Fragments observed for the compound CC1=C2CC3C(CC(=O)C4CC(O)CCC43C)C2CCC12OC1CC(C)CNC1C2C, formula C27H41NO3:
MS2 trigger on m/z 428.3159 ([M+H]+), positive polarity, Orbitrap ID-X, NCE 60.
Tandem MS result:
#,mz,Relative,Ion
1,44.049,34,C2H6N+
2,55.054,132,C4H7+
3,67.054,125,C5H7+
4,70.065,183,C4H8N+
5,81.070,44,C6H9+
6,84.081,74,C5H10N+
7,85.065,49,C5H9O+
8,95.085,37,C7H11+
9,96.081,43,C6H10N+
10,98.096,1000,C6H12N+
11,107.049,153,C7H7O+
12,109.101,111,C8H13+
13,114.091,119,C6H12NO+
14,133.101,21,C10H13+
15,157.101,27,C12H13+
